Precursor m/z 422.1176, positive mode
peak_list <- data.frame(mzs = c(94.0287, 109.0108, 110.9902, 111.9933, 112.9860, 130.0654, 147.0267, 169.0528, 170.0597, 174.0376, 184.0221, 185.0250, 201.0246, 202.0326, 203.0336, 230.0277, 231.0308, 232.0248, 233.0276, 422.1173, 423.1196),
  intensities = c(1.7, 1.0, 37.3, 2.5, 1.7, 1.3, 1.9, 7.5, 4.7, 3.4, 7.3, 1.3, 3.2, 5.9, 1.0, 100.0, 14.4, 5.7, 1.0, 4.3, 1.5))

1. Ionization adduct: [M+H]+
2. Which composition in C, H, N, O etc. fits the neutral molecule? C22H19N3O4S
3. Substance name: N-methyl-4-[3-(thiophene-2-amido)benzoyl]-3,4-dihydro-2H-1,4-benzoxazine-2-carboxamide
4. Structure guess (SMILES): CNC(=O)C1CN(C(=O)c2cccc(NC(=O)c3cccs3)c2)c2ccccc2O1
5. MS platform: Bruker timsTOF Pro 2
6. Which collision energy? stepped 20/40/60 eV
7. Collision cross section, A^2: 196.0
